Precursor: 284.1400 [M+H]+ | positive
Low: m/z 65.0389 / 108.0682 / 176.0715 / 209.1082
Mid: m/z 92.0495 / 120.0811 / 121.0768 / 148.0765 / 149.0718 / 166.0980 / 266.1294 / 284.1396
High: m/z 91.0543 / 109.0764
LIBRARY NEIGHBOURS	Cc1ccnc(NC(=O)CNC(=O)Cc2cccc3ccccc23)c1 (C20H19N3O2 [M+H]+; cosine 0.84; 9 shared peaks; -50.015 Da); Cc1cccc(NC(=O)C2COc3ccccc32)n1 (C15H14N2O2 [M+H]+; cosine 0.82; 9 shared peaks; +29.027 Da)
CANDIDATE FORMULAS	C16H17N3O2 (+2.3 ppm), C11H17F4N3O (+6.9 ppm), C11H23FNO4P (-7.6 ppm), C12H23ClFNO3 (-8.2 ppm), C9H22FN5S2 (+9.4 ppm); 20 CHNOPSFCl formulas within 10 ppm
FORMULA	C16H17N3O2
FRAGMENTS	266.1294 C16H16N3O+, 166.0980 C8H12N3O+, 149.0718 C8H9N2O+, 148.0765 C9H10NO+, 121.0768 C7H9N2+, 109.0764 C6H9N2+, 92.0495 C6H6N+, 91.0543 C7H7+
SMILES	Cc1ccnc(NC(=O)CNC(=O)Cc2ccccc2)c1
INSTRUMENT	Bruker timsTOF Pro 2
COLLISION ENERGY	stepped 20/40/60 eV
CCS	169.2
